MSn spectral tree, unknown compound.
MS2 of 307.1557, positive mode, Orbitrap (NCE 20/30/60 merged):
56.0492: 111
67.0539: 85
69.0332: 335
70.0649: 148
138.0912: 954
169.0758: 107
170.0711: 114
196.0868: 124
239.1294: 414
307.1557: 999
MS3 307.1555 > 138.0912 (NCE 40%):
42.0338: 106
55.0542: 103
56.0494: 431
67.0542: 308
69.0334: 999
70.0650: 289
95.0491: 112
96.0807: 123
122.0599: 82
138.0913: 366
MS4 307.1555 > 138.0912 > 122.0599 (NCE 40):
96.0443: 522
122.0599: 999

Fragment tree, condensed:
C18H19N4O+ -(C10H7N3)-> C8H12NO+ -(CH4)-> C7H8NO+
adduct	[M+H]+
formula	C18H18N4O
smiles	n1cc(C#N)c(N2CCN(C(=O)C3CC3)CC2)c2ccccc12
